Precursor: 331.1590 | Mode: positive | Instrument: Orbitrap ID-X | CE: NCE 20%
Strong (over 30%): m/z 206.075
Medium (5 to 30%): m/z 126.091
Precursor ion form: [M+H]+
What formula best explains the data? C17H22N4OS
Which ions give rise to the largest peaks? 206.075 C10H12N3S+, 126.091 C7H12NO+
Compound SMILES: N(C(=O)CCC1CCNC1)c1nnc(-c2cc(C)cc(C)c2)s1
